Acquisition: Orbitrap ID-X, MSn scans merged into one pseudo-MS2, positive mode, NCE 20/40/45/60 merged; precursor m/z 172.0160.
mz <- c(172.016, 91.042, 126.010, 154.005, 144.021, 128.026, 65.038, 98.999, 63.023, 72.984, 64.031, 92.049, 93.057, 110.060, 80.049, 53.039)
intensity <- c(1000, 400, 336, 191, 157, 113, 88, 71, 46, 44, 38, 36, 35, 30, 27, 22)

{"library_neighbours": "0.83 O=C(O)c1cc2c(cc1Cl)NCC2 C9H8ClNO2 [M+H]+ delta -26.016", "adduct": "[M+H]+", "candidate_formulas": "C7H6ClNO2 (+0.1 ppm), C6H6NO3P (+1.1 ppm), C5H2FN3O3 (+4.1 ppm)", "formula": "C7H6ClNO2", "groups": "carboxylic acid, pyridine, aryl chloride", "name": "5-Chloro-4-methylnicotinic acid", "smiles": "Cc1c(Cl)cncc1C(=O)O"}
